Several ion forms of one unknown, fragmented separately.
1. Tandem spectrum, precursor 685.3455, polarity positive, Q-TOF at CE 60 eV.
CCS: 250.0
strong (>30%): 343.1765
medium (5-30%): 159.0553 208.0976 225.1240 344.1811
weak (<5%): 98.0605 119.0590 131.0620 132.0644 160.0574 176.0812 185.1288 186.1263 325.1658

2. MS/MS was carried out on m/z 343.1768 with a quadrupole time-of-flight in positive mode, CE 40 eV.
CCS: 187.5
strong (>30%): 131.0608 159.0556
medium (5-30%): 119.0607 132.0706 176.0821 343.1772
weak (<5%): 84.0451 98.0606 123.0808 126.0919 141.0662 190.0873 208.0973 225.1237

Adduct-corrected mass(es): 342.1691 from 685.3455 as [2M+H]+, 342.1695 from 343.1768 as [M+H]+.
- Deduce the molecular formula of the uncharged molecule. C18H22N4O3
- Fragmentation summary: from the [2M+H]+ precursor, 343.1765 C18H23N4O3+; 225.1240 C11H17N2O3+; 208.0976 C11H14NO3+; 185.1288 C9H17N2O2+; 159.0553 C9H7N2O+
- Tentative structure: C1CCC(C2NC(=O)CCC2NC(=O)Cn2cnc3ccccc32)O1
